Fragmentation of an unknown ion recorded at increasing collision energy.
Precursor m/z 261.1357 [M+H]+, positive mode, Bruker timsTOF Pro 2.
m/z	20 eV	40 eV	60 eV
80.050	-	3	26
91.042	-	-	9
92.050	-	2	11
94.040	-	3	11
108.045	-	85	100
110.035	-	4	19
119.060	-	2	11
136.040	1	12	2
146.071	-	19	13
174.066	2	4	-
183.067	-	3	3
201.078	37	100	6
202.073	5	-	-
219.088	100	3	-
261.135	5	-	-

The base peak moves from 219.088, C10H11N4O2+, at the lowest energy to 108.045, C6H6NO+, at the highest.
{"fragments": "219.088 C10H11N4O2+, 201.078 C10H9N4O+, 136.040 C7H6NO2+, 119.060 C7H7N2+, 110.035 C4H4N3O+, 108.045 C6H6NO+, 94.040 C4H4N3+, 92.050 C6H6N+", "formula": "C13H16N4O2", "smiles": "Cc1cc(C(=O)Nc2ccnn2C(C)C)cc(O)n1"}
